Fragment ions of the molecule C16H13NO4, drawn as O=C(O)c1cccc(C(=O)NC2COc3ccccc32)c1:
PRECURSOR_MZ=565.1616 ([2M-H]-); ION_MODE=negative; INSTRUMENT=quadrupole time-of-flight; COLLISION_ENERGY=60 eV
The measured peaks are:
strong [>30%] | 238.088
medium [5-30%] | 118.029; 119.037; 119.050; 120.045; 211.076; 282.078
weak [<5%] | 117.034
